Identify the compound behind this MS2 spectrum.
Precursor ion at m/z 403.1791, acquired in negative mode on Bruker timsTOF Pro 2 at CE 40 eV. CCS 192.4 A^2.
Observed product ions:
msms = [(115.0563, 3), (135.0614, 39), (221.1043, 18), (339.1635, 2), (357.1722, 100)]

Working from [M+HCOO]-: M = 403.1791 - 44.9982 = 358.1809 Da.
Of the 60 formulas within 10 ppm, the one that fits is C19H23FN4O2 (+1.1 ppm, RDBE 10).
Fragment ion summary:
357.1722 C19H22FN4O2-, loss of formic acid from the adduct (CH2O2)
221.1043 C10H13N4O2-, loss of C10H11FO2
135.0614 C9H8F-, loss of C11H16N4O4
Parts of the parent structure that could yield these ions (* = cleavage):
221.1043 *C(=O)NCC1CC(c2nncn2C)CC1O
135.0614 *C1(c2cccc(F)c2)CC1
Match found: C19H23FN4O2 / O=C(NCC1CC(c2nncn2C)CC1O)C1(c2cccc(F)c2)CC1
